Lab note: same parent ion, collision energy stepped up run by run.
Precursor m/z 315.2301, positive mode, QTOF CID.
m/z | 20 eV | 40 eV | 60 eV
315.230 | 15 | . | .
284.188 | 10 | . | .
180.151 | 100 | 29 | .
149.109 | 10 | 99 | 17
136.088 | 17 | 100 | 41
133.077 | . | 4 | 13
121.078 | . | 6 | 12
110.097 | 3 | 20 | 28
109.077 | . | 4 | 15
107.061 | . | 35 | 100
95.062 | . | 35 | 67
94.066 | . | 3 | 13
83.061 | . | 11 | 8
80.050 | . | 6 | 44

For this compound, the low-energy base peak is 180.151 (C10H18N3+) and the high-energy base peak is 107.061 (C6H7N2+).
Question: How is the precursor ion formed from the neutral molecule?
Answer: [M+H]+
Question: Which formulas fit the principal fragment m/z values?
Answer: 284.188 C16H22N5+; 180.151 C10H18N3+; 149.109 C9H13N2+; 136.088 C7H10N3+; 133.077 C8H9N2+; 121.078 C7H9N2+; 110.097 C7H12N+; 109.077 C6H9N2+
Question: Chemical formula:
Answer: C17H26N6
Question: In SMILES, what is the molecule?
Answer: Cc1cnc(C)c(NCC2CCCN(C)C2c2ccnn2C)n1
